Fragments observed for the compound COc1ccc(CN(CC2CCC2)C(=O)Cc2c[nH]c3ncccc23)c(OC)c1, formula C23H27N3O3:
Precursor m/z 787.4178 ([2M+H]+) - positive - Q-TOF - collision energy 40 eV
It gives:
151.0760:44 159.0552:3 256.1448:19 394.2136:100
